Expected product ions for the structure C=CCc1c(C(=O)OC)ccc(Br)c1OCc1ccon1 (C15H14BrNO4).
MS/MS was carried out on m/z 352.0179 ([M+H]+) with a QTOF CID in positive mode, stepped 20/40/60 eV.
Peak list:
# tall (30-100%)
319.993 [C14H11BrNO3+] 250.971 [C11H8BrO2+]
# medium (5-30%)
254.966 [C10H8BrO3+] 352.019 [C15H15BrNO4+] 251.968 [C10H7BrNO2+] 269.989 237.963 [C10H7BrO2+] 131.050
CCS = 163.4
